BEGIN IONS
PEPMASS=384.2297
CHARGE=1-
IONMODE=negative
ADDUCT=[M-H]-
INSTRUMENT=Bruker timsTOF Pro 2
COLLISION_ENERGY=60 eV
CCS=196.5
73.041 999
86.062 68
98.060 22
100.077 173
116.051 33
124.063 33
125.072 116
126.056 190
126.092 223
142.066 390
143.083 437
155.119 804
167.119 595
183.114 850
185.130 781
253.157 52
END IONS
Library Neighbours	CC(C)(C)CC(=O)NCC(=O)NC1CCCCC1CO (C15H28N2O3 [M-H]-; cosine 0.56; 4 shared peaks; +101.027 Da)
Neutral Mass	385.2365
Candidate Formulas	C22H31N3O3 (+1.1 ppm), C17H34F3N3OS (-1.3 ppm), C12H29F2N9O3 (+2.2 ppm), C18H35N5S2 (+9.3 ppm); 43 CHNOPSFCl formulas within 10 ppm
Formula	C22H31N3O3
Smiles	CC(C)C(=O)NC(Cc1c[nH]c2ccccc12)C(=O)NC1CCCC1CCO
